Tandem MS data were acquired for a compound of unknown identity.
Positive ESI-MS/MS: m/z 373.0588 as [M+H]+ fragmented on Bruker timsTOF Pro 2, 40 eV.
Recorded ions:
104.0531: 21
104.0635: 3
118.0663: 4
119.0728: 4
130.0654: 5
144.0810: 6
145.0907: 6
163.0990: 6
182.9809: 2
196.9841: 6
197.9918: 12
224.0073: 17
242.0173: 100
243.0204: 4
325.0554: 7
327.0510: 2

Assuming [M+H]+, what neutral mass results? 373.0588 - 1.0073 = 372.0515 Da.
Elemental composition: C15H21BrN2O2S, +2.2 ppm, RDBE 6.
Explaining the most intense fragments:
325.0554 C14H18BrN2O2+, loss of methanethiol (CH4S)
242.0173 C10H13BrNO+, loss of C5H9NOS
224.0073 C10H11BrN+, loss of C5H11NO2S
197.9918 C8H9BrN+, loss of C7H13NO2S
104.0531 C4H10NS+, loss of C11H12BrNO2
Fragmentation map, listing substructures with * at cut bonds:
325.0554 *CCC(N)C(=O)N1CCOC(c2ccccc2Br)C1
242.0173 *N1CCOC(c2ccccc2Br)C1
104.0531 *C(N)CCSC
Record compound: 2-amino-1-[2-(2-bromophenyl)morpholin-4-yl]-4-(methylsulfanyl)butan-1-one [C15H21BrN2O2S] CSCCC(N)C(=O)N1CCOC(c2ccccc2Br)C1
